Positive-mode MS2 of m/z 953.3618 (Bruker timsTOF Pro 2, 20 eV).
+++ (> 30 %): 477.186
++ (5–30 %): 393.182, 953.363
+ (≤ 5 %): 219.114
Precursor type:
[2M+H]+
Anyone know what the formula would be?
C27H28N2O4S
Assign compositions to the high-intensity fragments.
393.182 C23H25N2O4+
Propose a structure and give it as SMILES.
COc1cc2c(cc1OC)C(c1cccs1)N(C(=O)C1CC(=O)N(Cc3ccccc3)C1)CC2
Known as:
1-benzyl-4-[6,7-dimethoxy-1-(thiophen-2-yl)-1,2,3,4-tetrahydroisoquinoline-2-carbonyl]pyrrolidin-2-one
